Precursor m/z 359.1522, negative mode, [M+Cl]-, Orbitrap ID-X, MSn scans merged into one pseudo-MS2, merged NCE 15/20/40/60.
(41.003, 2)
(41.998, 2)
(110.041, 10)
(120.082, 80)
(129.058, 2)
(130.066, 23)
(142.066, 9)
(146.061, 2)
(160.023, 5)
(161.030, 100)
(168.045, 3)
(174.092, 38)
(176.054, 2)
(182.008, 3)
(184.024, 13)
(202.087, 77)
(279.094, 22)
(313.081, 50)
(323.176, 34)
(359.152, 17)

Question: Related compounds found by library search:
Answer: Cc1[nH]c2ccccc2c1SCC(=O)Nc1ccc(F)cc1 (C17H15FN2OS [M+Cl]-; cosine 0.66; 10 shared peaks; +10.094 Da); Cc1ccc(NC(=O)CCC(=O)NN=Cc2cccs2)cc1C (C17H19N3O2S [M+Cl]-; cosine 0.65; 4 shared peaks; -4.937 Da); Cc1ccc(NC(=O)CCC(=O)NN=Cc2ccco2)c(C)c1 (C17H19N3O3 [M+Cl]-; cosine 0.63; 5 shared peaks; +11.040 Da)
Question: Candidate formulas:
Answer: C13H21FN8O (+1.7 ppm), C20H24N2O2 (-3.0 ppm), C12H26ClFN6O (-3.9 ppm), C18H23F3N2 (+4.5 ppm); 13 CHNOPSFCl formulas within 5 ppm
Question: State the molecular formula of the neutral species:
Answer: C20H24N2O2
Question: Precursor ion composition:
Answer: C20H24ClN2O2-
Question: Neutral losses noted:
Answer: ClH (hydrogen chloride) to 323.176
Question: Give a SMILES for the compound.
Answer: Cc1cc(C)cc(NC(=O)CCC(=O)Nc2cc(C)cc(C)c2)c1
